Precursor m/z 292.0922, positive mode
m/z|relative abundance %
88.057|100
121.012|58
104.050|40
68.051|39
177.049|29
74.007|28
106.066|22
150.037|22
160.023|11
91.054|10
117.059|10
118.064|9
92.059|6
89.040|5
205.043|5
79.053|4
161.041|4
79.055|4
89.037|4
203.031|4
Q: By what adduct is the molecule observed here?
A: [M+H]+
Q: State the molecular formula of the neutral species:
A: C14H14FN3OS
Q: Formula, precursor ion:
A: C14H15FN3OS+
Q: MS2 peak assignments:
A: 177.049 C9H9N2S+; 117.059 C5H8FNO+; 104.050 C4H7FNO+; 88.057 C4H7FN+; 68.051 C4H6N+
Q: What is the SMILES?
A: O=C(Nc1cnc(-c2ccccc2)s1)C1CC(F)CN1
Q: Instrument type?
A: Bruker timsTOF Pro 2
Q: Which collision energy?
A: 60 eV
Q: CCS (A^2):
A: 168.1
